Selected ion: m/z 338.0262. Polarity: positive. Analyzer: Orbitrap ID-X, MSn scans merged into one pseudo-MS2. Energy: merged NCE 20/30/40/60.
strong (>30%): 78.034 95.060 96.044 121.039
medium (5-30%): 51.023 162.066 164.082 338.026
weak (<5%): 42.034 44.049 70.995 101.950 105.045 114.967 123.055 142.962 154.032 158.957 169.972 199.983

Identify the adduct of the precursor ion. [M+H]+
Q: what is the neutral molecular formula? C13H11N3O4S2
What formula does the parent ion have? C13H12N3O4S2+
Which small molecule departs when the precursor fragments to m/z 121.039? C7H7NO3S2
Proper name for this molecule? tenoxicam
Molecular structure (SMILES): CN1C(C(=O)Nc2ccccn2)=C(O)c2sccc2S1(=O)=O
